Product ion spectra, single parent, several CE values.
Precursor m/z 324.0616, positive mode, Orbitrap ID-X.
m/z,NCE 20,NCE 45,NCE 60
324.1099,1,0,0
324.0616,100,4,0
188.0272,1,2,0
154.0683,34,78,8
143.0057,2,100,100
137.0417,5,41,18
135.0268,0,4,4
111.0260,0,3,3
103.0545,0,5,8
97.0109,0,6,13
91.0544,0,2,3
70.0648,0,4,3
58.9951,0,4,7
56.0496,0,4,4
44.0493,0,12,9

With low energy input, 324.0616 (C16H16ClFNOS+) is the prominent product ion; with high energy input, 143.0057 (C7H5ClF+) is.
Question: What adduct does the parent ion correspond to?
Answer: [M+H]+
Question: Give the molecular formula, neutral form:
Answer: C16H15ClFNOS
Question: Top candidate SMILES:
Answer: O=C(Cc1c(F)cccc1Cl)N1CCC(c2ccsc2)C1
